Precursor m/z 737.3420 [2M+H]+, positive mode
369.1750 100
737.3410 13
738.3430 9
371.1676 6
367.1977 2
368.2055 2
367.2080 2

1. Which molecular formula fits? C20H24N4OS
2. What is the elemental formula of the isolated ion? C40H49N8O2S2+
3. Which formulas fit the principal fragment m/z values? 369.1750 C20H25N4OS+
4. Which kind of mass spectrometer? Bruker timsTOF Pro 2
5. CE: 20 eV
6. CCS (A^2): 282.3
